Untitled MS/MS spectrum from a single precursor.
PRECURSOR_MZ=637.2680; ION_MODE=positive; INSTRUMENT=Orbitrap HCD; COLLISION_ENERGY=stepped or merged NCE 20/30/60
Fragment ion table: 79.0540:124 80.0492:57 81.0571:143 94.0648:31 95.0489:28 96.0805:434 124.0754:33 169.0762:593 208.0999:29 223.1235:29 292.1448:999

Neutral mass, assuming [M+H]+: 637.2680 - 1.0073 = 636.2607 Da.
Of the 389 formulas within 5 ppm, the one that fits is C32H35F3N8OS (+0.1 ppm, RDBE 18).
Reading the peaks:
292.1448 C18H18N3O+, loss of C14H18F3N5S
169.0762 C11H9N2+, loss of C21H27F3N6OS
124.0754 C7H10NO+, loss of C25H26F3N7S
96.0805 C6H10N+, loss of C26H26F3N7OS
94.0648 C6H8N+, loss of C26H28F3N7OS
80.0492 C5H6N+, loss of C27H30F3N7OS
79.0540 C6H7+, loss of C26H29F3N8OS
The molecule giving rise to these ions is CNc1nc(NC2CCN(Cc3ccc4c(cc(C#N)n4CC45CC(NC=O)(C4)C5)c3C)CC2)c2cc(CC(F)(F)F)sc2n1 (C32H35F3N8OS).
